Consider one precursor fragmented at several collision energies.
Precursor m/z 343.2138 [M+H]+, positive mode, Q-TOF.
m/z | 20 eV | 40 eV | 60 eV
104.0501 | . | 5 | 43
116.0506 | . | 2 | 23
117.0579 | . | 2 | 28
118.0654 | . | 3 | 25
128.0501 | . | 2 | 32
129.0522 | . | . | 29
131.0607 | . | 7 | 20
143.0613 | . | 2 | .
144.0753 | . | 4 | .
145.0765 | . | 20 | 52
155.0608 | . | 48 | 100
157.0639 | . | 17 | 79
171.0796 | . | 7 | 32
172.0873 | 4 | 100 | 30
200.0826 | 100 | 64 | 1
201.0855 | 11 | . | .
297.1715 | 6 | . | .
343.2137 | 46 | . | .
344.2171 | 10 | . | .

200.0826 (C11H10N3O+) rules the low-energy spectrum, and 155.0608 (C10H7N2+) rules the high-energy one.
FRAGMENTS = 200.0826 C11H10N3O+, 172.0873 C10H10N3+, 171.0796 C12H11O+, 157.0639 C11H9O+, 155.0608 C10H7N2+, 145.0765 C9H9N2+, 131.0607 C8H7N2+, 128.0501 C9H6N+
FORMULA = C19H26N4O2
SMILES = CCOCC1CCCN(C(=O)c2cccc(Nc3cnn(C)c3)c2)C1
